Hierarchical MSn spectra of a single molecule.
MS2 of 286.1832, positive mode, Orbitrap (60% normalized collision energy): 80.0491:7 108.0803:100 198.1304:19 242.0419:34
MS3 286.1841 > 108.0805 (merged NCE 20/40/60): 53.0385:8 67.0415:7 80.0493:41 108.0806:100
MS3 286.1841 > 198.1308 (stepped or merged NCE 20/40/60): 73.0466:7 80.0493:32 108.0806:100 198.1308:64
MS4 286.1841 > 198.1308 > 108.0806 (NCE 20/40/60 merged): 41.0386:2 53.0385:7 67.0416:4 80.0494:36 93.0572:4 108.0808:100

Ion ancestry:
C14H28NO3Si+ -(C7H18O3Si)-> C7H10N+
C14H28NO3Si+ -(C4H8O2)-> C10H20NOSi+ -(C3H10OSi)-> C7H10N+
1. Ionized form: [M+H]+
2. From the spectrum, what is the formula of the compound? C14H27NO3Si
3. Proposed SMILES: CC(C)OC(=O)C12CCCN1CC(O[Si](C)(C)C)C2
